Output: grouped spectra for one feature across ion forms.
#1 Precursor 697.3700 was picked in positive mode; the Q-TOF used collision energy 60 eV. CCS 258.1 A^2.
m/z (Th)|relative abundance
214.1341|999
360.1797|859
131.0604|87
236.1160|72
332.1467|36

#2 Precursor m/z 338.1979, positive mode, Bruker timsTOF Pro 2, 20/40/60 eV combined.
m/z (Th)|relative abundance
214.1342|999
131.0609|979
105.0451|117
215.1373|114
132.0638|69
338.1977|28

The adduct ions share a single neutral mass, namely 337.1904 from 697.3700 as [2M+Na]+, 337.1906 from 338.1979 as [M+H]+.
FORMULA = C19H23N5O
FRAGMENTS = from the [M+H]+ precursor, 214.1342 C13H16N3+; 131.0609 C8H7N2+; 105.0451 C6H5N2+
SMILES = c1ccn2cc(CN3CCCCC3c3nnc(C4CCC4)o3)nc2c1
